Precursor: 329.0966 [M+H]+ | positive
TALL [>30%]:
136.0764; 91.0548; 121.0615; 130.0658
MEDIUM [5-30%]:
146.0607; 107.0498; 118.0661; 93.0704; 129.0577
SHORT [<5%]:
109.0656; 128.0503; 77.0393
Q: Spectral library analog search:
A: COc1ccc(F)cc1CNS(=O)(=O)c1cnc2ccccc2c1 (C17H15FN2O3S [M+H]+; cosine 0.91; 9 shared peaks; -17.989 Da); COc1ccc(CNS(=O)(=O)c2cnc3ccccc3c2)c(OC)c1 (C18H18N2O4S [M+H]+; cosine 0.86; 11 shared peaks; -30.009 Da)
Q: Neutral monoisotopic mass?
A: 328.0882
Q: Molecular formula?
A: C17H16N2O3S
Q: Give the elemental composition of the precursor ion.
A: C17H17N2O3S+
Q: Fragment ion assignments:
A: 136.0764 C8H10NO+; 130.0658 C9H8N+; 129.0577 C9H7N+; 118.0661 C8H8N+; 109.0656 C7H9O+; 107.0498 C7H7O+; 93.0704 C7H9+; 91.0548 C7H7+
Q: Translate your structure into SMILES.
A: COc1ccccc1CNS(=O)(=O)c1cnc2ccccc2c1
Q: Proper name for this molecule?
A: N-[(2-methoxyphenyl)methyl]quinoline-3-sulfonamide
Q: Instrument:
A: Bruker timsTOF Pro 2
Q: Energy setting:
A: 40 eV
Q: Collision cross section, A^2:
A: 166.8
